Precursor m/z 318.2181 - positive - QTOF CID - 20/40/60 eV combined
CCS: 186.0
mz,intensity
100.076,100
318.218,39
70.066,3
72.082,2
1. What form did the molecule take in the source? [M+H]+
2. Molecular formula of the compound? C18H27N3O2
3. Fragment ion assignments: 100.076 C5H10NO+; 70.066 C4H8N+
4. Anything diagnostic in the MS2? 100.076 = methylene-morpholinium
5. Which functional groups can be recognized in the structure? amide, tertiary amine, benzene ring, piperazine, morpholine
6. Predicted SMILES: O=C(CN1CCOCC1)N1CCN(CCc2ccccc2)CC1
